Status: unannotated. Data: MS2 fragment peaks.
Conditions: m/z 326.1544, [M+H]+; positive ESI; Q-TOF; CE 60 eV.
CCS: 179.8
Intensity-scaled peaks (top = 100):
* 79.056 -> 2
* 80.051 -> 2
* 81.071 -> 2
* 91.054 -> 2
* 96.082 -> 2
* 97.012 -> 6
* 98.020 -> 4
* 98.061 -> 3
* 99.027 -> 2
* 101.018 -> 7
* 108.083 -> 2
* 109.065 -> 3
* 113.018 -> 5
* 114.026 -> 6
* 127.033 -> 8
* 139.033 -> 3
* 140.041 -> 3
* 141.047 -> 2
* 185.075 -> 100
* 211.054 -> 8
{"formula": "C15H23N3O3S", "name": "1-(3-methyloxan-3-yl)-3-[5-(oxan-4-yl)-1,3-thiazol-2-yl]urea", "smiles": "CC1(NC(=O)Nc2ncc(C3CCOCC3)s2)CCCOC1"}
